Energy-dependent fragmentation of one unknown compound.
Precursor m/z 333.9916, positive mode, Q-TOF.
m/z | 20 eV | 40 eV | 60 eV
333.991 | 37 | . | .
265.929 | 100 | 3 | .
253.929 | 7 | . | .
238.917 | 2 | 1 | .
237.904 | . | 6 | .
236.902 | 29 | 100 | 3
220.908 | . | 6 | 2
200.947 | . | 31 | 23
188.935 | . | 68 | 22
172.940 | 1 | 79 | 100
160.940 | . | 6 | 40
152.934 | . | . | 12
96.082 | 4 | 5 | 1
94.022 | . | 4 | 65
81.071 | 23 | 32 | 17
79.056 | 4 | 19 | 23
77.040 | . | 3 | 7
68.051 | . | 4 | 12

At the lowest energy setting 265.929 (C7H6BrFNO2S+) is the base peak; at the highest, 172.940 (C6H3BrF+) is.
What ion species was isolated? [M+H]+. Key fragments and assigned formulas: 265.929 C7H6BrFNO2S+; 236.902 C6H3BrFO2S+; 172.940 C6H3BrF+; 94.022 C6H3F+; 81.071 C6H9+; 68.051 C4H6N+. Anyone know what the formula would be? C12H13BrFNO2S. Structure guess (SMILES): O=S(=O)(c1c(F)cccc1Br)N1CC2CCC1C2.
